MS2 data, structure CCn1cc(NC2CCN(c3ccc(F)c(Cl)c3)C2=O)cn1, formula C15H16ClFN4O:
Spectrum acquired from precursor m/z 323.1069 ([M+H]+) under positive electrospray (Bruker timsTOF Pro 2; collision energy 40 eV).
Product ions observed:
Mid (5–30 %): 69.045 97.077 83.048 156.001 210.012 212.027 122.072 110.072 150.103 | High (> 30 %): 111.080 158.017 138.103 95.061 83.060 84.068
Ion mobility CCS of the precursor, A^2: 181.4
